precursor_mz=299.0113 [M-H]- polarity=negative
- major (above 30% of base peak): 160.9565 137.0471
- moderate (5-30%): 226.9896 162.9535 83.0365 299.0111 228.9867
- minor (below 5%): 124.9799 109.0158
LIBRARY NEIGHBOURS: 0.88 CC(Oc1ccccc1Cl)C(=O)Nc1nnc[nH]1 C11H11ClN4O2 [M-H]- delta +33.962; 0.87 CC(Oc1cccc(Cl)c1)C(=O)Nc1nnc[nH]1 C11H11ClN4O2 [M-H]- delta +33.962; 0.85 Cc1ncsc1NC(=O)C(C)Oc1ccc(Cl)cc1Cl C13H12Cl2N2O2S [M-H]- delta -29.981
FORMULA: C11H10Cl2N4O2
SMILES: O=C(Nc1nnc[nH]1)C(C)Oc1cccc(Cl)c1Cl
INSTRUMENT: Bruker timsTOF Pro 2
COLLISION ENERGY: stepped 20/40/60 eV
CCS: 164.7
